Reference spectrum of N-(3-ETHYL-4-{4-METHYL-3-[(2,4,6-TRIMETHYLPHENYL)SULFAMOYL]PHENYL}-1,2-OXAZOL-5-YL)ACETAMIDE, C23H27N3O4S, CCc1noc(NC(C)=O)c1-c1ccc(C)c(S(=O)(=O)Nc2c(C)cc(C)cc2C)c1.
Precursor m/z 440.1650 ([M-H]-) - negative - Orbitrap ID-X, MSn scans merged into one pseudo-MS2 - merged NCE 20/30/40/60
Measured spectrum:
ABUNDANT at m/z 187.0640.
LESS ABUNDANT at m/z 116.0507,122.0196,156.0819,158.0975,176.0540,202.0511,204.0489,222.0593,242.1058,398.1545,440.1652.
